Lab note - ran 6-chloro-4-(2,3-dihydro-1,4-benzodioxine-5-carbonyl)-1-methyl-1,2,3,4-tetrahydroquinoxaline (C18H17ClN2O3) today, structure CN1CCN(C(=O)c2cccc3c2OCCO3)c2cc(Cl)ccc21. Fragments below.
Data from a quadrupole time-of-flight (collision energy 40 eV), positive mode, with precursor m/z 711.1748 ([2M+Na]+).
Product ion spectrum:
intense (>30%):
367.082
moderate (5-30%):
163.040
faint (<5%):
119.085
Collision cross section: 254.5
